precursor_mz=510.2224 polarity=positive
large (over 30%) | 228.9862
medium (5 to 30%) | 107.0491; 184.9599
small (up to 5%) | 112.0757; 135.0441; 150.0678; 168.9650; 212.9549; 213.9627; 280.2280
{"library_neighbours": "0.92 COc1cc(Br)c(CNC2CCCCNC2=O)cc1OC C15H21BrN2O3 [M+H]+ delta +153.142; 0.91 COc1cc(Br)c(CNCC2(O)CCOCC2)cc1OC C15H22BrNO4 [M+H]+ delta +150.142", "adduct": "[M]+", "formula": "C26H41BrNO4+", "fragments": "280.2280 C17H30NO2+, 228.9862 C9H10BrO2+, 184.9599 C7H6BrO+, 107.0491 C7H7O+", "diagnostic_ions": "107.0491 = hydroxybenzyl", "smiles": "COc1cc(Br)c(C[N+]2(CCOCCC3CCC4CC3C4(C)C)CCOCC2)cc1OC", "name": "Pinaverium", "instrument": "Orbitrap ID-X", "collision_energy": "stepped or merged NCE 20/30/60"}
